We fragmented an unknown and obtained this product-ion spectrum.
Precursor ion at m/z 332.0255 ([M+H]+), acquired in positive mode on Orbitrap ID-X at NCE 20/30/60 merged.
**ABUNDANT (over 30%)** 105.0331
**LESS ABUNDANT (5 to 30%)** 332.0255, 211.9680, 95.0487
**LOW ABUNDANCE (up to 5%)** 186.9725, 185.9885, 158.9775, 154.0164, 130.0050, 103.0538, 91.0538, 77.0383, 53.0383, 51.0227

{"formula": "C15H10ClN3O2S", "groups": "ketone, thioether, benzene ring, pyridine, aryl chloride", "smiles": "O=C(CSc1nc(=O)n2cc(Cl)ccc2n1)c1ccccc1"}
